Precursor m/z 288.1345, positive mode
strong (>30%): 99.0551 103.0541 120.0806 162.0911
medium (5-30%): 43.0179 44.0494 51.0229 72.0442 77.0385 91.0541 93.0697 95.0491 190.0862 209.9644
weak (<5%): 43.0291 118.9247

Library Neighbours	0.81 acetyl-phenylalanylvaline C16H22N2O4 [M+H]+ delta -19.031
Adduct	[M+H]+
Candidate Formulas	C7H19ClFN7O2 (-0.2 ppm), C15H17N3O3 (+0.8 ppm), C12H18FN3O4 (-3.2 ppm), C13H22NO4P (-4.9 ppm); 14 CHNOPSFCl formulas within 5 ppm
Formula	C15H17N3O3
Groups	amide, benzene ring
Smiles	CC(=O)NC(Cc1ccccc1)C(=O)Nc1cc(C)on1
Instrument	Orbitrap ID-X, MSn scans merged into one pseudo-MS2
Collision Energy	NCE 15/20/40/60 merged
